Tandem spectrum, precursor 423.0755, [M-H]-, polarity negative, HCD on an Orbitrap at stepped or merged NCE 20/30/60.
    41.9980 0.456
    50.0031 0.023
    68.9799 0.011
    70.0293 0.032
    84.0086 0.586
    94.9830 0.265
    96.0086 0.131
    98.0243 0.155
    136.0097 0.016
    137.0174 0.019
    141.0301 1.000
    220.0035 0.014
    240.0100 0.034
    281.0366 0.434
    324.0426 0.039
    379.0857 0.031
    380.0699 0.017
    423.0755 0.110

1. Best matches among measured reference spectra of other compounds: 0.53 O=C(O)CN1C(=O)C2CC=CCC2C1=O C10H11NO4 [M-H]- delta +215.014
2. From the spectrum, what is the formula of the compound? C18H15F3N4O3S
3. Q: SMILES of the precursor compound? Cc1nn(-c2cccc(C(F)(F)F)c2)c2sc(C(=O)NCC3CNC(=O)O3)cc12
